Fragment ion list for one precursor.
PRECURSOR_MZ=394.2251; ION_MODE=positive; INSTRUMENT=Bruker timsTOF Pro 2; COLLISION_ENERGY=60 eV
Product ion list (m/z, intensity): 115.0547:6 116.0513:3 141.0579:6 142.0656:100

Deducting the [M+H]+ adduct from the precursor gives 394.2251 - 1.0073 = 393.2178 Da.
formula_candidates=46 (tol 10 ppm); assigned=C22H27N5O2; error=+3.4 ppm; rdbe=12
Product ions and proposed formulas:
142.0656 C10H8N+, loss of C12H20N4O2
141.0579 C10H7N+, loss of C12H21N4O2
Bond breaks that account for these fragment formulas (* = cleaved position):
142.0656 *Cc1cccc2cccnc12
141.0579 *Cc1cccc2cccnc12
Identified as COCCN1C(=O)CC(CNCc2cccc3cccnc23)C1c1cnn(C)c1 (molecular formula C22H27N5O2).
